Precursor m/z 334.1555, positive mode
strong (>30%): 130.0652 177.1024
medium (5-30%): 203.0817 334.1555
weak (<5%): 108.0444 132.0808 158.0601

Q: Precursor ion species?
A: [M+H]+
Q: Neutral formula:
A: C20H19N3O2
Q: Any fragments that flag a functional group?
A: 130.0652 = indolylmethyl (quinolinium)
Q: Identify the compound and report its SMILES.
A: c12ccccc1[nH]cc2CC(=O)Nc1ccc2oc(C(C)C)nc2c1
Q: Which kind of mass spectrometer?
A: Orbitrap ID-X
Q: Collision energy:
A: NCE 30
